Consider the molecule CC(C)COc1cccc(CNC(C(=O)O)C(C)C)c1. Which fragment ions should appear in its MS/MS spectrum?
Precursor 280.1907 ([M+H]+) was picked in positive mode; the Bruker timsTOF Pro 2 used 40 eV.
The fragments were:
tall (>30%): [107.0497 [C7H7O+]]
medium (5-30%): [163.1124 [C11H15O+]	93.0702 [C7H9+]	91.0542 [C7H7+]	79.0547 [C6H7+]	77.0390 [C6H5+]]
short (<5%): [145.1015 [C11H13+]	107.0863 [C8H11+]	105.0704 [C8H9+]]
